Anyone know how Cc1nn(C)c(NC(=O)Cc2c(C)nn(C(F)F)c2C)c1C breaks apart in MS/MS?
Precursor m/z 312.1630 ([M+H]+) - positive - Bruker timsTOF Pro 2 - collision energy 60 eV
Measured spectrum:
S > 30 %:
109.077
M 5–30 %:
111.080 126.104 110.074 152.083 159.074 96.057 95.061
